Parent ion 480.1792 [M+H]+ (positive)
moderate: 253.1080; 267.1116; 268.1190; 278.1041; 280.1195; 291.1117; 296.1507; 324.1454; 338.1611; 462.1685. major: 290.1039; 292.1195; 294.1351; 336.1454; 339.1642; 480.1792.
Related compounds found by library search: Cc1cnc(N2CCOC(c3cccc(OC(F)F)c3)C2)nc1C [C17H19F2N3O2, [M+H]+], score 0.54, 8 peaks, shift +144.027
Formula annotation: C25H26ClN5O3
SMILES: c1(C(O)CNc2cc[nH]c(=O)c2-c2nc3c(C)cc(N4CCOCC4)cc3[nH]2)cccc(Cl)c1
Instrument: Orbitrap ID-X, MSn scans merged into one pseudo-MS2
Which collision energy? merged NCE 20/40/45/60
